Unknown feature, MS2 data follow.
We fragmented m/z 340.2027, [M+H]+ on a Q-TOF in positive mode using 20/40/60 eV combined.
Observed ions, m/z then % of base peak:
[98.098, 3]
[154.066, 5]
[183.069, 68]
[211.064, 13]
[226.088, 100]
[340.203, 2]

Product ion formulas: 226.088 C14H12NO2+, 211.064 C13H9NO2+, 183.069 C12H9NO+. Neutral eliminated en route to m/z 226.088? C6H14N2. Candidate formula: C20H25N3O2. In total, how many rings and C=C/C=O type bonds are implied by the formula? 10. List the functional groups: amide; methoxy; primary amine; aniline nitrogen; benzene ring; piperidine. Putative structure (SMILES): COc1ccc(Nc2ccccc2C(=O)N2CCC(CN)CC2)cc1.
